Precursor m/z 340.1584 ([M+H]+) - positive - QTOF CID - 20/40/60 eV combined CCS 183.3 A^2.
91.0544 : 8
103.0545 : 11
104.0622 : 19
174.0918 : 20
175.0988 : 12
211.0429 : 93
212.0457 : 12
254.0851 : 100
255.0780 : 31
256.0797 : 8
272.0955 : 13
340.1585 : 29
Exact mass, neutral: 339.1504. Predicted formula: C17H25NO4S. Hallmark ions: 91.0544 = benzyl/tropylium. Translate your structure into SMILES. CCc1ccc(C(=O)N2CCOCC2(C)CC)cc1S(C)(=O)=O.
